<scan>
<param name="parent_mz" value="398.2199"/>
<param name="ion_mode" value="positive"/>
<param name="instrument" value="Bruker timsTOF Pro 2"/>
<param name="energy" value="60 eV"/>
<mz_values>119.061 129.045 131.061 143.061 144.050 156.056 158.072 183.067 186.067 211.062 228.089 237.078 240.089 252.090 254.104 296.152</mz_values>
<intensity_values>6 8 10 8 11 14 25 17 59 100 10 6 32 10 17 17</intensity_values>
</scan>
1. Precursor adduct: [M+H]+
2. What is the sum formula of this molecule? C21H27N5O3
3. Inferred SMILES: CC(C)(C)OC(=O)C(CC(C)C)Nc1nc2c(cnn2-c2ccccc2)c(=O)[nH]1
